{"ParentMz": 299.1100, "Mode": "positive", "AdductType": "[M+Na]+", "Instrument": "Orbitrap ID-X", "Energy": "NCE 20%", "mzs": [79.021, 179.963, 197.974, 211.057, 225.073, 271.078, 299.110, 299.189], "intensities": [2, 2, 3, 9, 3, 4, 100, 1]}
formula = C12H20O7
fragments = 271.078 C10H16NaO7+, 211.057 C8H12NaO5+
class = Tricarboxylic acids and derivatives
smiles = CCOC(=O)CC(O)(CC(=O)OCC)C(=O)OCC
name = Triethyl
